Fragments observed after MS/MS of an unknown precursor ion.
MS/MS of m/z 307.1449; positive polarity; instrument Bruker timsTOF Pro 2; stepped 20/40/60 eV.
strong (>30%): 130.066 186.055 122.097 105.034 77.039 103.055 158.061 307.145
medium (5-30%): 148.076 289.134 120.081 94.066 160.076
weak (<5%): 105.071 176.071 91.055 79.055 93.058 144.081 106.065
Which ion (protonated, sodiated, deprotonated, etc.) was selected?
[M+H]+
Enter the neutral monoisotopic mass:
306.1368
Which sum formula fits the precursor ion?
C19H19N2O2+
Annotate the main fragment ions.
186.055 C11H8NO2+, 130.066 C9H8N+, 122.097 C8H12N+, 105.034 C7H5O+, 77.039 C6H5+
Determine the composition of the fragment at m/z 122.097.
C8H12N+
Precursor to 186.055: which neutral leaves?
C8H11N
Diagnostic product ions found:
77.039 = phenyl
Which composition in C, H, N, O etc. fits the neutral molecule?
C19H18N2O2
DBE:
12
Which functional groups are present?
amide, benzene ring
2D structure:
c1ccc(CC)c(NC(=O)Cc2cc(-c3ccccc3)on2)c1
